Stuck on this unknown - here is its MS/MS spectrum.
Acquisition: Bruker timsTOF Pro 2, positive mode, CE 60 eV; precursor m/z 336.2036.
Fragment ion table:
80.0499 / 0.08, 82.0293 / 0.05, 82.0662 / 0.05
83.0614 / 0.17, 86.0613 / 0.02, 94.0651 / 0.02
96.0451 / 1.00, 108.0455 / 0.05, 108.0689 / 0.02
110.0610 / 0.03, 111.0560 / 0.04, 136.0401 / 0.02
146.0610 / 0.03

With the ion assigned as [M+H]+, the free molecule has mass 336.2036 - 1.0073 = 335.1963.
Only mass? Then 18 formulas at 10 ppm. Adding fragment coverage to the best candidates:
C13H26FN5O4 -1.7 ppm, 100%
C16H25N5O3 +1.7 ppm, 100%
C14H27F2N5S +2.4 ppm, 97%
C10H26N9O2P +4.8 ppm, 97%
C14H24F3N5O +9.0 ppm, 97%
Candidate C16H25N5O3 preferred (+1.7 ppm, RDBE 7); candidates such as C13H26FN5O4 achieve the same coverage only with more heteroatom kinds.
How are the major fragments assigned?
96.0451 C5H6NO+, loss of C11H20N4O2
82.0293 C4H4NO+, loss of C12H22N4O2
80.0499 C5H6N+, loss of C11H20N4O3
In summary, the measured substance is Cc1cc(Cn2nnc(C(=O)N(C)C(CO)CC(C)C)c2C)on1, of composition C16H25N5O3.
